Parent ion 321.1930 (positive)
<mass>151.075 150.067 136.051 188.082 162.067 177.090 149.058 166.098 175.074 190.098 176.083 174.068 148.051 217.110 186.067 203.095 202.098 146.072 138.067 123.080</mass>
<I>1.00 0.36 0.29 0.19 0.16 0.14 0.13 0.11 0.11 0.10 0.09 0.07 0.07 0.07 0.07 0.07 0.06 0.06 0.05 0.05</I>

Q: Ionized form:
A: [M+H]+
Q: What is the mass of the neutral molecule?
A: 320.1848
Q: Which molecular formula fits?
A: C16H24N4O3
Q: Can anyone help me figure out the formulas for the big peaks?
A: 188.082 C10H10N3O+; 166.098 C8H12N3O+; 162.067 C8H8N3O+; 150.067 C7H8N3O+; 136.051 C6H6N3O+
Q: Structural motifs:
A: amide, methoxy, pyridine, piperazine
Q: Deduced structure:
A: COc1ccc(NC(=O)C(C)C)c(N2CCN(C(C)=O)CC2)n1
Q: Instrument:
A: Bruker timsTOF Pro 2
Q: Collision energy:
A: 60 eV
